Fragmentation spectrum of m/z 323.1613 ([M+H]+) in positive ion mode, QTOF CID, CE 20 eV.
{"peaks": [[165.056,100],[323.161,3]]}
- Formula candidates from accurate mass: C22H20F2 (+2.2 ppm), C15H28FO2PS (+2.7 ppm), C16H22N2O5 (+3.6 ppm), C16H25ClF2O2 (+9.0 ppm), C13H24ClFN4O2 (-9.8 ppm); 39 CHNOPSFCl formulas within 10 ppm
- Determine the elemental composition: C16H22N2O5
- Parent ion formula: C16H23N2O5+
- Compound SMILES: COCC1(C(N)=O)CCCN1Cc1cc(OC)c2c(c1)OCO2
